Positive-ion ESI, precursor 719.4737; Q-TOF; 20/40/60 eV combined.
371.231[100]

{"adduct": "[2M+Na]+", "formula": "C20H32N2O3", "fragments": "371.231 C20H32N2NaO3+"}
